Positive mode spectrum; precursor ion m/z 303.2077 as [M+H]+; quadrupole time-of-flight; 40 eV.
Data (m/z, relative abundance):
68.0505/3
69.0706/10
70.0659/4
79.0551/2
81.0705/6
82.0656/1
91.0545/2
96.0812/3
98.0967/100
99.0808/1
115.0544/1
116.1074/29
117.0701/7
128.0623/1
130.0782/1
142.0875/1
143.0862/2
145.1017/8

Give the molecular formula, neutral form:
C18H26N2O2
Write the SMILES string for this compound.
CC(O)C1CCN(C(=O)NCCC2Cc3ccccc3C2)C1
Identity:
N-[2-(2,3-dihydro-1H-inden-2-yl)ethyl]-3-(1-hydroxyethyl)pyrrolidine-1-carboxamide
